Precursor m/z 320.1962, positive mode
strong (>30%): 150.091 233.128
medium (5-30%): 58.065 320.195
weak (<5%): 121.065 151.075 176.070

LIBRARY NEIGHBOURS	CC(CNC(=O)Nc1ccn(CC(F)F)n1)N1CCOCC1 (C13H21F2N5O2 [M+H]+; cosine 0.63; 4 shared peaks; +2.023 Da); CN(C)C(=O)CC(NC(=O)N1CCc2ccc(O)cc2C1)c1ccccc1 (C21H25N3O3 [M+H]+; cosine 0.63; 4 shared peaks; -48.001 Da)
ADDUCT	[M+H]+
NEUTRAL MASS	319.1896
FORMULA	C17H25N3O3
FRAGMENTS	233.128 C13H17N2O2+; 150.091 C9H12NO+; 58.065 C3H8N+
SMILES	N1(C(CNC(=O)NC2CC2)c2ccccc2OC)CCOCC1
INSTRUMENT	Orbitrap ID-X
COLLISION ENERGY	NCE 20
